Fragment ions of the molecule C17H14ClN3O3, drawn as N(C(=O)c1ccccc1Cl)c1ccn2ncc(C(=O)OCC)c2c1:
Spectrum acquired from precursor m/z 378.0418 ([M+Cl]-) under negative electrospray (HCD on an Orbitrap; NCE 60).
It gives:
Large [> 30 %] | 158.036, 184.015, 230.057
Medium [5–30 %] | 101.014, 113.014, 156.020, 157.028, 202.026
